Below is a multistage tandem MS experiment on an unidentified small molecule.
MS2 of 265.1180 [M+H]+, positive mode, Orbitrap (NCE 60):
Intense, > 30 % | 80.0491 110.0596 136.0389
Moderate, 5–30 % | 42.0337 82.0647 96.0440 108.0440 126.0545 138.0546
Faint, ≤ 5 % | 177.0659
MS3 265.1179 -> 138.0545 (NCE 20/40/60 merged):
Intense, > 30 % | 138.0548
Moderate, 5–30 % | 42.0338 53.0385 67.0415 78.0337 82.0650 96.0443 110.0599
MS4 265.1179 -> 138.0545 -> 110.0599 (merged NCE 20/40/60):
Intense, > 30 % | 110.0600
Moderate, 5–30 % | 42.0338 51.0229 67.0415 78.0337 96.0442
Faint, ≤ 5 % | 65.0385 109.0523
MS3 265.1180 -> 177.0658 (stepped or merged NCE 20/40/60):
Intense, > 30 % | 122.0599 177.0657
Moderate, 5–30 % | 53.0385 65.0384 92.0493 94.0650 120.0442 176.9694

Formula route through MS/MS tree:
C13H17N2O4+ -(C6H9NO2)-> C7H8NO2+ -(CO)-> C6H8NO+
C13H17N2O4+ -(C4H8O2)-> C9H9N2O2+
Neutral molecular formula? C13H16N2O4
Assigned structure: Cn1ccc(C(=O)N2CCC(C(=O)O)CC2)cc1=O
